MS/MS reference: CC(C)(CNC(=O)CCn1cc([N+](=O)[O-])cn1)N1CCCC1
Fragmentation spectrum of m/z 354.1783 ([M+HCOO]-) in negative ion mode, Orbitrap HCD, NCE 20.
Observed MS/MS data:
strong (>30%): 44.9979 274.1561
medium (5-30%): 308.1727 [C14H22N5O3-] 112.0152 [C3H2N3O2-]
